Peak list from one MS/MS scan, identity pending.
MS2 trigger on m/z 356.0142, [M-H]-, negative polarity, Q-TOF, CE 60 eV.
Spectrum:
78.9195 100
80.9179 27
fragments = 78.9195 Br-
formula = C14H16BrNO5
rdbe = 7
groups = carboxylic acid, amide, methoxy, benzene ring, aryl bromide
smiles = C1C(C(=O)O)C1C(=O)NCc1cc(Br)c(OC)c(OC)c1
